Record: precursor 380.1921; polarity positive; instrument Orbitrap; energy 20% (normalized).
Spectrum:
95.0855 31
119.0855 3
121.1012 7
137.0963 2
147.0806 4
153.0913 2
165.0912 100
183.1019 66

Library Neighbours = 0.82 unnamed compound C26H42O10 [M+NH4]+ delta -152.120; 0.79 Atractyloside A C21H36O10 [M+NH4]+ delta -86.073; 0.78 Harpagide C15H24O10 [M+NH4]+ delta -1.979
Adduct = [M+NH4]+
Candidate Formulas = C11H23N8O4P (+0.8 ppm), C19H29Cl2FO (+0.9 ppm), C16H26O9 (+1.6 ppm), C10H27N4O8P (+4.5 ppm); 37 CHNOPSFCl formulas within 5 ppm
Formula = C16H26O9
Fragments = 183.1019 C10H15O3+; 165.0912 C10H13O2+; 95.0855 C7H11+
Class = Lipids and lipid-like molecules > Prenol lipids > Terpene glycosides
Groups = carboxylic acid; alcohol; glycoside
Smiles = CC1=C(COC2OC(CO)C(O)C(O)C2O)C(C(CO)C(=O)O)CC1
